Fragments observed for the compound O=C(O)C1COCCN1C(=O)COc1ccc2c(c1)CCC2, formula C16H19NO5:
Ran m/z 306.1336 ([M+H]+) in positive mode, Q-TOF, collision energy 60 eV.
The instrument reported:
86.0606: 17 (C4H8NO+) / 91.0551: 87 (C7H7+) / 98.0609: 4 (C5H8NO+) / 115.0551: 100 (C9H7+) / 117.0709: 64 (C9H9+) / 119.0862: 11 (C9H11+) /
133.0651: 7 (C9H9O+) / 147.0802: 4 (C10H11O+)
CCS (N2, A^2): 175.9
